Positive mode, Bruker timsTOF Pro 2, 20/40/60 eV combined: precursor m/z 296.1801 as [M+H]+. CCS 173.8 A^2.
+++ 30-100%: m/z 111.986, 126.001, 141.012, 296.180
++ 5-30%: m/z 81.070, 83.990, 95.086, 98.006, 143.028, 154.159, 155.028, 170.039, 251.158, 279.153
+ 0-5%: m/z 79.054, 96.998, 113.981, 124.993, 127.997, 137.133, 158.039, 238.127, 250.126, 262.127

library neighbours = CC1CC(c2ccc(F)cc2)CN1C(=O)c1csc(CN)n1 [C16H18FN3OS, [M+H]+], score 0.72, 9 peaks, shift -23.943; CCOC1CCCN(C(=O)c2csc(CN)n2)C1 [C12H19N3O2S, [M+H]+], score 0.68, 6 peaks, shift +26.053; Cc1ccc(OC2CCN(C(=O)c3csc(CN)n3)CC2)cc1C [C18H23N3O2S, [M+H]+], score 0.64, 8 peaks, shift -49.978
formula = C15H25N3OS
precursor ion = C15H26N3OS+
smiles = CC(C)CCC1CCCCN1C(=O)c1csc(CN)n1
name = 1-{4-[2-(3-methylbutyl)piperidine-1-carbonyl]-1,3-thiazol-2-yl}methanamine
